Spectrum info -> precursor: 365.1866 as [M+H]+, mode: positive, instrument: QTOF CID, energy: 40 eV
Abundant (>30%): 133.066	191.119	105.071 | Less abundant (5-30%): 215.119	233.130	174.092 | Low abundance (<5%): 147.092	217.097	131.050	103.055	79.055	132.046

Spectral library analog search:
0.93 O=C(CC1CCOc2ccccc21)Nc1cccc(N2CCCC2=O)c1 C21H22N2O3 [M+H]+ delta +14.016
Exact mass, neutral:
364.1787
Which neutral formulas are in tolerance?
C22H24N2O3 (+1.7 ppm), C20H29O4P (-2.8 ppm), C17H24F4N2O2 (+5.3 ppm), C15H29FN4OS2 (+7.3 ppm), C19H34Cl2S (+9.6 ppm); 60 CHNOPSFCl formulas within 10 ppm
Elemental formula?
C22H24N2O3
How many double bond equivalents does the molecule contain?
12
Structure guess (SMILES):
O=C(CC1CCOc2ccccc21)Nc1cccc(N2CCCCC2=O)c1
